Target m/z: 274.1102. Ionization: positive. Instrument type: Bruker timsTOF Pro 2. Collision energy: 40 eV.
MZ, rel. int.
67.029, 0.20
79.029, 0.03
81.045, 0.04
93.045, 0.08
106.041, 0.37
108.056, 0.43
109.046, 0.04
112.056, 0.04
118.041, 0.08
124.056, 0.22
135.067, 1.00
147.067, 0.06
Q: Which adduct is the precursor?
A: [M+H]+
Q: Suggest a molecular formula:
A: C13H12FN5O
Q: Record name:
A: 2-(5-amino-4-cyano-3-methyl-1H-pyrazol-1-yl)-N-(4-fluorophenyl)acetamide
Q: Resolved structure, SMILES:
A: Fc1ccc(NC(=O)Cn2nc(C)c(C#N)c2N)cc1
